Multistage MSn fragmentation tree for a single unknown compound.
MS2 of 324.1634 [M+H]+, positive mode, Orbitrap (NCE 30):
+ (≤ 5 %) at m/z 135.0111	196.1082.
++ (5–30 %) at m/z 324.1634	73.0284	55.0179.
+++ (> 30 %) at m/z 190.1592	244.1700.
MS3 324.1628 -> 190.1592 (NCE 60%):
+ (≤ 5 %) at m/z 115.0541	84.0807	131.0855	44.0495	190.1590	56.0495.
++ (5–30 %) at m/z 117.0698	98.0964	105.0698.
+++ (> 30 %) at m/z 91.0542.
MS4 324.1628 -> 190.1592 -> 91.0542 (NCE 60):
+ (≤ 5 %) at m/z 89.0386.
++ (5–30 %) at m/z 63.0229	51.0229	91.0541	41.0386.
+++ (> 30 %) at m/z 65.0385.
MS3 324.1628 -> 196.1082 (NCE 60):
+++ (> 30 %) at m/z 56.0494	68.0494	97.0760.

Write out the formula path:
C17H26NO3S+ -(C4H6O3S)-> C13H20N+ -(C6H13N)-> C7H7+
Question: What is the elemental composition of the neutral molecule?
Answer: C17H25NO3S
Question: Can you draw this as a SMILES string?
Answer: CS(=O)(=O)CCC(=O)N1CCC(CCc2ccccc2)CC1
